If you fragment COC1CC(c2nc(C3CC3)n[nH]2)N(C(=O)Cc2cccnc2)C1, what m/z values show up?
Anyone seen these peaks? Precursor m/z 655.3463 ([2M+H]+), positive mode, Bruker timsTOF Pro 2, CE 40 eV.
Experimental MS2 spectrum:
{"mass_to_charge": [328.1781, 209.1401, 160.0867, 100.0771], "height": [100, 30, 3, 3], "label": ["C17H22N5O2+", "C10H17N4O+", "C9H10N3+", "C5H10NO+"]}
Collision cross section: 252.9
